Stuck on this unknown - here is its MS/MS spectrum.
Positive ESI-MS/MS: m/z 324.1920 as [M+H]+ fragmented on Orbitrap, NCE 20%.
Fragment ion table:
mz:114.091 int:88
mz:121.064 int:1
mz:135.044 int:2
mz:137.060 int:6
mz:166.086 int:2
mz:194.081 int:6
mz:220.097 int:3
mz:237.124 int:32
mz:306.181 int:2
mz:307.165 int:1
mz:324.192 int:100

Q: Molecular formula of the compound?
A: C16H25N3O4
Q: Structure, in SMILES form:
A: COc1cccc(CNCCN2CCOCC2)c1OCC(N)=O
